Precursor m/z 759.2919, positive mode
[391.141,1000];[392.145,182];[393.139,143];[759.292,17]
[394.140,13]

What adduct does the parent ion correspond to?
[2M+Na]+
Neutral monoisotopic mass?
368.1503
Predicted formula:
C18H25ClN2O4
Which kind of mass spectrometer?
Bruker timsTOF Pro 2
Collision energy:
stepped 20/40/60 eV
CCS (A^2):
273.9
